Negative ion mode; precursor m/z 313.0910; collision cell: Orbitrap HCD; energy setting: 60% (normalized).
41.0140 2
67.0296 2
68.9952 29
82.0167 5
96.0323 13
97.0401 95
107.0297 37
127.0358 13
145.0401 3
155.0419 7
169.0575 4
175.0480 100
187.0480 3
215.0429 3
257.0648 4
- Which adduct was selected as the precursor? [M-H]-
- what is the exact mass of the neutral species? 314.0991
- what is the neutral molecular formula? C13H13F3N4O2
- Structure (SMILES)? Cc1cc(NC(=O)Cn2nc(C(F)(F)F)cc2C2CC2)no1
